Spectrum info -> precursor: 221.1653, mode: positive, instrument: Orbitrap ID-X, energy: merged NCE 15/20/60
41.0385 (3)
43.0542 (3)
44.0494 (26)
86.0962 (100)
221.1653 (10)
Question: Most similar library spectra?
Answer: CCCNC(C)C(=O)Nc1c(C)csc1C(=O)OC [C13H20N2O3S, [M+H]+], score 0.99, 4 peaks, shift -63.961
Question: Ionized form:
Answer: [M+H]+
Question: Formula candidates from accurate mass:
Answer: C13H20N2O (+2.1 ppm), C10H21FN2O2 (-3.1 ppm)
Question: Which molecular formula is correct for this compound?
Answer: C13H20N2O
Question: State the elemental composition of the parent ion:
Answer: C13H21N2O+
Question: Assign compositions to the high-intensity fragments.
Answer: 86.0962 C5H12N+, 44.0494 C2H6N+, 43.0542 C3H7+
Question: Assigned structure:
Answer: CCCNC(C)C(=O)Nc1ccccc1C
Question: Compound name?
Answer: prilocaine
